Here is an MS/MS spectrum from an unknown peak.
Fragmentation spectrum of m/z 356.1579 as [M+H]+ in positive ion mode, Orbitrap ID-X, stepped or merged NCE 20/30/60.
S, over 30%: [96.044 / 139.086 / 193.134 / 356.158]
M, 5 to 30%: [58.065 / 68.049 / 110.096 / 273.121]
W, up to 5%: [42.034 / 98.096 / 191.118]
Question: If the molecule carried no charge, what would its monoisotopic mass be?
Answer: 355.1508
Question: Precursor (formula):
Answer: C17H21F3N3O2+
Question: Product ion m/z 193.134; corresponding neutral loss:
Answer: C6H4F3NO
Question: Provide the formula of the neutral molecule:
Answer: C17H20F3N3O2
Question: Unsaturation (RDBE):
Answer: 8
Question: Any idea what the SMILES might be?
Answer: Cc1cc(CN2CCCC(COc3ncccc3C(F)(F)F)C2)on1
